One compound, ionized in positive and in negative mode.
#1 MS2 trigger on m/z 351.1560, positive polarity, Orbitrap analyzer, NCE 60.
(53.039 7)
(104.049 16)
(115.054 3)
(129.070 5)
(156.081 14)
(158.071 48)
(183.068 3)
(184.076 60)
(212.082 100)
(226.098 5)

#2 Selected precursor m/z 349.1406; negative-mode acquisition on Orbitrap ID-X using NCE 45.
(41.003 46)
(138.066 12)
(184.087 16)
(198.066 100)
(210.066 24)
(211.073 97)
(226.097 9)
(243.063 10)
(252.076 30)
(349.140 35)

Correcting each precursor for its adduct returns 350.1487 from 351.1560 as [M+H]+; 350.1479 from 349.1406 as [M-H]-.
- Elemental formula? C18H18N6O2
- For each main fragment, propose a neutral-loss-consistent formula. from the [M+H]+ precursor, 226.098 C13H12N3O+, 212.082 C12H10N3O+, 158.071 C9H8N3+
- What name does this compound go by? EiM08-38283
- Identify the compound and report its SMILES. Cc1nc2c3ccccc3[nH]n2c(=O)c1CCC(=O)Nc1cnn(C)c1
